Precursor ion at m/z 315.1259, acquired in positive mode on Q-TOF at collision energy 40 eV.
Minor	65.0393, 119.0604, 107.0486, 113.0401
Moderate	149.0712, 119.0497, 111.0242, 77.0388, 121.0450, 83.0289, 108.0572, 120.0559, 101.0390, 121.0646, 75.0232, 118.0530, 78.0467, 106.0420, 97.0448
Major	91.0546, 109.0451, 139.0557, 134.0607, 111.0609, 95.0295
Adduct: [M+H]+
Formula: C16H15FN4O2
Precursor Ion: C16H16FN4O2+
Diagnostic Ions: 109.0451 = fluorobenzyl; 77.0388 = phenyl
Smiles: COc1cccc(-c2nnn(CCOc3ccccc3F)n2)c1
